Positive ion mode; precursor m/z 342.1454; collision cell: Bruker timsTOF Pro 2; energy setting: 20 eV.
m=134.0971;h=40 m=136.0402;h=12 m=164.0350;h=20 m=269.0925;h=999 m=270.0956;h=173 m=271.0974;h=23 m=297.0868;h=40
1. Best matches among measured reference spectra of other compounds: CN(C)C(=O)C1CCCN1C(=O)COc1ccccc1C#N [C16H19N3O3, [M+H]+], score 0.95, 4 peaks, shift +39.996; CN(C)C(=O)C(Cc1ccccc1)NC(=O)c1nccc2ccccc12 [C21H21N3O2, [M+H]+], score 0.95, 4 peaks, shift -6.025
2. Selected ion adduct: [M+H]+
3. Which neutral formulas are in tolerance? C18H19N3O4 (+1.7 ppm), C10H24ClN7O2S (-5.7 ppm), C17H22F2NO2P (+7.3 ppm); 54 CHNOPSFCl formulas within 10 ppm
4. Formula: C18H19N3O4
5. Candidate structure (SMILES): COC(=O)c1cccc(C(=O)NC(C(=O)N(C)C)c2ccccc2)n1
